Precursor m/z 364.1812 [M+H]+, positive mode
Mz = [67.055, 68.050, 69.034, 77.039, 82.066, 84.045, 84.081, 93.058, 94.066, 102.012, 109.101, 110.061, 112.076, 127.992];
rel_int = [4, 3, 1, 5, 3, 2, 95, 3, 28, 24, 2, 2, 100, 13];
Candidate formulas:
C17H25N5O2S (+2.8 ppm), C10H26FN5O8 (-7.2 ppm), C18H26N3O3P (+7.6 ppm), C13H29Cl2F2N5 (-7.9 ppm); 54 CHNOPSFCl formulas within 10 ppm
Anyone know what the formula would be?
C17H25N5O2S
Class-specific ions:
84.081 = tetrahydropyridinium (piperidine type)
What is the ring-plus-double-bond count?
8
Q: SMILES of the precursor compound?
O=C(Nc1nncs1)C1CCN(C(=O)NCC2CC3CCC2C3)CC1
What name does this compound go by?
N1-({bicyclo[2.2.1]heptan-2-yl}methyl)-N4-(1,3,4-thiadiazol-2-yl)piperidine-1,4-dicarboxamide
MS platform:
Bruker timsTOF Pro 2
Energy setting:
60 eV
Collision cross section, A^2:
185.1
